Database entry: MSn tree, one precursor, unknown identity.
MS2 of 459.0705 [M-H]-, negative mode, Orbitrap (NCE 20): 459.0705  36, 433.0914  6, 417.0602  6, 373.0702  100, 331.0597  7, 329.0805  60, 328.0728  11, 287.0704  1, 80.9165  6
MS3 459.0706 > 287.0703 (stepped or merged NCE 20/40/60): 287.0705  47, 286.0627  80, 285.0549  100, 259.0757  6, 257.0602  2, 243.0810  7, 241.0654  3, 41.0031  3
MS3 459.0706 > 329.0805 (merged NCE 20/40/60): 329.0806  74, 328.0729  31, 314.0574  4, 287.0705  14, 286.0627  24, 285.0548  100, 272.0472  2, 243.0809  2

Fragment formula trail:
C25H15O9- -(C4H2O5)-> C21H13O4-
{"formula": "C25H16O9", "class": "Benzopyrans / 1-benzopyrans", "smiles": "CC(=O)Oc1ccc2c(c1)Oc1cc(OC(C)=O)ccc1C21OC(=O)c2ccc(C(=O)O)cc21", "name": "6-Carboxyfluorescein diacetate"}
